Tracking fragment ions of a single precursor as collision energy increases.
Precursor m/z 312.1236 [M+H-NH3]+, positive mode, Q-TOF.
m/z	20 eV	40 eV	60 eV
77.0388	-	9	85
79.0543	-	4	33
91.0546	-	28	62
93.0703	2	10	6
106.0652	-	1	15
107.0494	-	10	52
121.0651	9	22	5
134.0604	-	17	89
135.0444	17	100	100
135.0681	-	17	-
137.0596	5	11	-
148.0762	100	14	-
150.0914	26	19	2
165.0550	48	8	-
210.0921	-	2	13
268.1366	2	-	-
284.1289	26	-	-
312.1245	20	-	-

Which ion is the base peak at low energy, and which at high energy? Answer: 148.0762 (C9H10NO+) and 135.0444 (C8H7O2+), respectively.
What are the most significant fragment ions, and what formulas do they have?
284.1289 C17H18NO3+; 165.0550 C9H9O3+; 150.0914 C9H12NO+; 148.0762 C9H10NO+; 137.0596 C8H9O2+; 135.0681 C8H9NO+; 135.0444 C8H7O2+; 134.0604 C8H8NO+
Predicted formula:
C18H20N2O4
Can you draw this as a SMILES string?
c1(OCC(=O)Nc2cc(C)ccc2OC)cc(C)ccc1C(N)=O
